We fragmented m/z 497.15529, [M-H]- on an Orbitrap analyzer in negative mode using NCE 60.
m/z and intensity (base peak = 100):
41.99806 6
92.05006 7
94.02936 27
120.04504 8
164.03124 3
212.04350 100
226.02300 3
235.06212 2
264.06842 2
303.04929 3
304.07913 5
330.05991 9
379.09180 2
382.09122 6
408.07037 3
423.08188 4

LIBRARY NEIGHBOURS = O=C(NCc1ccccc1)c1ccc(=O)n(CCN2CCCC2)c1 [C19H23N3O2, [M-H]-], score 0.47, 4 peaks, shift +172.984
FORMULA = C24H21F3N6O3
FRAGMENTS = 212.04350 C9H5F3N3-, 120.04504 C7H6NO-, 94.02936 C5H4NO-, 92.05006 C6H6N-, 41.99806 CNO-
SMILES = CCOCCn1cc(C(=O)Nc2ccc(-n3nc(-c4cccnc4)cc3C(F)(F)F)cn2)ccc1=O
